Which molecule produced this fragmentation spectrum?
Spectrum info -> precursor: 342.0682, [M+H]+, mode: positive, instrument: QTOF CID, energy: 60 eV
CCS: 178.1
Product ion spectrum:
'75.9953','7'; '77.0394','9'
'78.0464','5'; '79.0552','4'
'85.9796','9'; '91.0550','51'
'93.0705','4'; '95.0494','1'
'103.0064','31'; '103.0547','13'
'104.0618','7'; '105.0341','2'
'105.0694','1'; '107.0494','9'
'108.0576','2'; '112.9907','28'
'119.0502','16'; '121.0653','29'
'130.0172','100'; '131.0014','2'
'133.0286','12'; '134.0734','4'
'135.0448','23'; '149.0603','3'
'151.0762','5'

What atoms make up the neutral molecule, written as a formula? C14H16ClN3O3S. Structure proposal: COc1cc(C(C)Nc2ncc(Cl)cn2)ccc1S(C)(=O)=O.
